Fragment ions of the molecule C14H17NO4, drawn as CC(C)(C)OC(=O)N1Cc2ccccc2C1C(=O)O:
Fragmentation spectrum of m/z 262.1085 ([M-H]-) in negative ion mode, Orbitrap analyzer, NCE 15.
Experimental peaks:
<pre>
    (116.0498 100) C8H6N-
    (73.0652 30) C4H9O-
    (132.0446 15) C8H6NO-
    (218.1174 11) C13H16NO2-
    (117.0550 9)
    (262.1073 9) C14H16NO4-
    (144.0447 8) C9H6NO-
    (233.1045 6) C13H15NO3-
    (102.0342 4) C7H4N-
    (158.0236 3) C9H4NO2-
    (162.0549 3) C9H8NO2-
    (133.0496 3)
</pre>
